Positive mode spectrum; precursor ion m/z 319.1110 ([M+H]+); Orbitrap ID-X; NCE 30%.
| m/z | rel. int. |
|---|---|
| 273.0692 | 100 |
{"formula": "C16H18N2O3S", "neutral_losses": "C2H6O (ethanol) to 273.0692", "name": "GNF-Pf-1575", "smiles": "CCOC(=O)c1c(NC(=O)c2cccnc2)sc(C)c1CC"}
